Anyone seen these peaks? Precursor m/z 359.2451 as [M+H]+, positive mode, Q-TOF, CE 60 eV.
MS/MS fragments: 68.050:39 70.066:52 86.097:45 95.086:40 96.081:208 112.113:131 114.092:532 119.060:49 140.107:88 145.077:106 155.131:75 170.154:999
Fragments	170.154 C10H20NO+, 145.077 C9H9N2+, 114.092 C6H12NO+, 112.113 C7H14N+, 96.081 C6H10N+
Formula	C20H30N4O2
Rdbe	8
Groups	amide, tertiary amine, pyridine, morpholine, imidazole
Smiles	Cc1cccn2cc(CNC(=O)C(C(C)C)N3CC(C)OC(C)C3)nc12
Name	2-(2,6-dimethylmorpholin-4-yl)-3-methyl-N-({8-methylimidazo[1,2-a]pyridin-2-yl}methyl)butanamide
